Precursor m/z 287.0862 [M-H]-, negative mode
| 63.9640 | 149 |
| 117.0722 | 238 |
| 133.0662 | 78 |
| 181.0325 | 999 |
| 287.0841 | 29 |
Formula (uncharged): C15H16N2O2S
Write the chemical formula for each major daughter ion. 181.0325 C9H9O2S-; 117.0722 C9H9-; 63.9640 O2S-
Neutral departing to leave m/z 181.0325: C6H6N2
What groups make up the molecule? sulfonamide, benzene ring, pyridine
Q: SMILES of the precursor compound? Cc1ccncc1NS(=O)(=O)c1ccc2c(c1)CCC2
Instrument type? Bruker timsTOF Pro 2
Which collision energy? 40 eV
Collision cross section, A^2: 169.0
